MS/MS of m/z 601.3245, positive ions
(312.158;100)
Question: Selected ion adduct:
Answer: [2M+Na]+
Question: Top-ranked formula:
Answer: C17H23NO3
Question: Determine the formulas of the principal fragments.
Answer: 312.158 C17H23NNaO3+
Question: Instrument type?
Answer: Bruker timsTOF Pro 2
Question: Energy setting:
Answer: 20/40/60 eV combined
Question: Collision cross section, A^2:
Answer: 242.1
